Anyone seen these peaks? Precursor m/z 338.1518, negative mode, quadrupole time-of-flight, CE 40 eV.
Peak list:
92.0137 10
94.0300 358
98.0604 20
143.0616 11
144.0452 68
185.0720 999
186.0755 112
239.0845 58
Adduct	[M-H]-
Formula	C19H21N3O3
Fragments	239.0845 C14H11N2O2-; 185.0720 C11H9N2O-; 144.0452 C9H6NO-; 94.0300 C5H4NO-
Smiles	CC1CC1C(=O)NCCC(=O)Nc1cccc(Oc2ccncc2)c1
